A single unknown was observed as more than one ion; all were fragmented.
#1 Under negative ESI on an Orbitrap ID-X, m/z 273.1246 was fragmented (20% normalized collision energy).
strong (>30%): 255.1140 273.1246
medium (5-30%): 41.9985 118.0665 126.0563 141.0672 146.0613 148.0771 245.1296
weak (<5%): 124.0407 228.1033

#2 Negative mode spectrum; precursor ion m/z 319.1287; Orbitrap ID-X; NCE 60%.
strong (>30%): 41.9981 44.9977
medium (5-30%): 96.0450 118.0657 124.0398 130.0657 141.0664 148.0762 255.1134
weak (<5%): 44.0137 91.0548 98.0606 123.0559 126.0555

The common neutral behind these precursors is 274.1319 from 273.1246 as [M-H]-, 274.1305 from 319.1287 as [M+HCOO]-.
Formula	C15H18N2O3
Fragments	from the [M+HCOO]- precursor, 255.1134 C15H15N2O2-; 141.0664 C6H9N2O2-; 130.0657 C9H8N-; 124.0398 C6H6NO2-; 41.9981 CNO-
Smiles	O=C1CC(C(=O)NC2c3ccccc3CC2O)CCN1
